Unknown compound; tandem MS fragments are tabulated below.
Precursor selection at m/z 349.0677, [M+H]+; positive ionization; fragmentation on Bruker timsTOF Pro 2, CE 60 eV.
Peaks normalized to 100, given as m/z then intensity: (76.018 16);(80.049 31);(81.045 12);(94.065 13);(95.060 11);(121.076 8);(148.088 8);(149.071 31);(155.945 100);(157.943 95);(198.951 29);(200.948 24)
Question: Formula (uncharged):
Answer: C15H17BrN4O
Question: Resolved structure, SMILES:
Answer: O=C(c1cc(C2CC2)nn1C)N(CC)c1ccc(Br)cn1
